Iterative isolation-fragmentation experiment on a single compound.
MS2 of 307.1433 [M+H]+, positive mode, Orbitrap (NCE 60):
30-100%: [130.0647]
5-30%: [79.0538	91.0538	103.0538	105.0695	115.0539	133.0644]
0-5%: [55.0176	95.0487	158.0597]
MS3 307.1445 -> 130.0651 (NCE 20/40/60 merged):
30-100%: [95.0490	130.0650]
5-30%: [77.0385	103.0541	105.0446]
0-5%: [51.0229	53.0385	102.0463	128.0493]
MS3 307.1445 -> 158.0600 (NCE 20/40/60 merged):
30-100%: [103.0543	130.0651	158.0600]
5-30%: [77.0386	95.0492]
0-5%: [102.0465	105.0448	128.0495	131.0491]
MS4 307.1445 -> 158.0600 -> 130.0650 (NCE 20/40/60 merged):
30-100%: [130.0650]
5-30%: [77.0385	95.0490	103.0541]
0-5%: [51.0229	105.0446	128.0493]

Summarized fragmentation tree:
C19H19N2O2+ -(C10H11NO2)-> C9H8N+
C19H19N2O2+ -(C9H11NO)-> C10H8NO+ -(CO)-> C9H8N+
Q: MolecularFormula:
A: C19H18N2O2
Q: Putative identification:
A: N-[(1R,2S)-2-hydroxy-2,3-dihydro-1H-inden-1-yl]-2-(1H-indol-3-yl)acetamide
Q: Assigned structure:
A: O=C(Cc1c[nH]c2ccccc12)NC1c2ccccc2CC1O
